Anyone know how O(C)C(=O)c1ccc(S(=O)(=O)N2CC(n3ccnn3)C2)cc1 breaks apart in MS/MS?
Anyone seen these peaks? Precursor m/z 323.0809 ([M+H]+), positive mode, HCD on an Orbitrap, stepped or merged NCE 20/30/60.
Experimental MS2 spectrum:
75.0226 = 11
79.0539 = 7
95.0488 = 17
95.0603 = 6
96.0682 = 8
103.0175 = 52
111.0437 = 24
120.0203 = 21
121.0393 = 8
135.0438 = 68
153.0546 = 45
163.0502 = 97
199.0061 = 100
254.0481 = 67
309.0653 = 13
323.0809 = 20
